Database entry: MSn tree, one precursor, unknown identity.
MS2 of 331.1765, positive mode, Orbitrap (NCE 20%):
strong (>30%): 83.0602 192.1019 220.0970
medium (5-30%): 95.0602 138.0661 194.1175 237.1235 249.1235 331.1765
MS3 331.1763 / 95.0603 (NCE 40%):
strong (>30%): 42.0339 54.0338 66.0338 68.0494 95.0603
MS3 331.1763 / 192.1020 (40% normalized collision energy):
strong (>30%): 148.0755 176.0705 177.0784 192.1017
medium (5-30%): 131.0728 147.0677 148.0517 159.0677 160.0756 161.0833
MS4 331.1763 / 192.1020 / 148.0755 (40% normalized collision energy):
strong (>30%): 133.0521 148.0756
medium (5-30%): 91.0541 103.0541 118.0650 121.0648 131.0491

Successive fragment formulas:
C17H23N4O3+, minus C12H16N2O3 gives C5H7N2+
C17H23N4O3+, minus C6H9N3O gives C11H14NO2+, minus C2H4O gives C9H10NO+
Fragmented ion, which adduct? [M+H]+
Empirical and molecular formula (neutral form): C17H22N4O3
SMILES: COc1cc2c(cc1OC)CN(C(=O)NCc1cn[nH]c1C)CC2
